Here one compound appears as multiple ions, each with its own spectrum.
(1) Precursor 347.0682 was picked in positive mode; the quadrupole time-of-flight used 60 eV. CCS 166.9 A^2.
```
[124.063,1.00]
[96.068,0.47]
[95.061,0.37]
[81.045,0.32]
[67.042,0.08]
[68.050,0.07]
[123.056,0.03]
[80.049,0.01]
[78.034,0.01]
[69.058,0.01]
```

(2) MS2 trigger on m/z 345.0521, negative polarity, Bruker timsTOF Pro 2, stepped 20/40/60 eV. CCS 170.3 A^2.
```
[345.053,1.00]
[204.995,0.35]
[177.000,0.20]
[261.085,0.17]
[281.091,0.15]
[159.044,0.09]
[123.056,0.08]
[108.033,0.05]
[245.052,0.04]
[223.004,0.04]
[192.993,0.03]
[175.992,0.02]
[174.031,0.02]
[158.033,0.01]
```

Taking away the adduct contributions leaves 346.0609 from 347.0682 as [M+H]+, 346.0594 from 345.0521 as [M-H]-.
{"formula": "C14H13F3N2O3S", "fragments": "from the [M+H]+ precursor, 124.063 C6H8N2O+; 96.068 C5H8N2+; 95.061 C5H7N2+; 81.045 C4H5N2+; 67.042 C4H5N+", "smiles": "Cc1ccc(C(F)(F)F)cc1S(=O)(=O)Nc1cccn(C)c1=O"}
